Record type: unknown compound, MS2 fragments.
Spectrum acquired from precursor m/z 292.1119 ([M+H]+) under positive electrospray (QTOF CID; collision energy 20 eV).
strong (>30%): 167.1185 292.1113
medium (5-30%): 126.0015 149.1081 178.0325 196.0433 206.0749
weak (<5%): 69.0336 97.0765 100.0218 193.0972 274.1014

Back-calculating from [M+H]+, 292.1119 - 1.0073 yields a neutral mass of 291.1046 Da.
Exam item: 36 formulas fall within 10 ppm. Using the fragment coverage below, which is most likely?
C6H19ClFN7OS +0.6 ppm, 74%
C14H17N3O2S +1.6 ppm, 100%
C11H18FN3O3S -2.3 ppm, 71%
C11H15F2N3O4 +5.4 ppm, 66%
C14H14FN3O3 +9.3 ppm, 62%
Fragment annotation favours C14H17N3O2S, with a +1.6 ppm error and RDBE of 8.
Product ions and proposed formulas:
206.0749 C10H12N3S+, loss of C4H6O2
196.0433 C9H10NO2S+, loss of C5H8N2
193.0972 C10H13N2O2+, loss of C4H5NS
178.0325 C9H8NOS+, loss of C5H10N2O
167.1185 C9H15N2O+, loss of C5H3NOS
149.1081 C9H13N2+, loss of C5H5NO2S
126.0015 C5H4NOS+, loss of C9H14N2O
Fragment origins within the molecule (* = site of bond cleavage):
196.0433 *C1OCCC1C(=O)Nc1ccsc1
193.0972 *C(=O)C1CCOC1c1cnn(CC)c1
167.1185 *C1CCOC1c1cnn(CC)c1
126.0015 *C(=O)Nc1ccsc1
With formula C14H17N3O2S, the structure that explains the spectrum is CCn1cc(C2OCCC2C(=O)Nc2ccsc2)cn1.
Isomeric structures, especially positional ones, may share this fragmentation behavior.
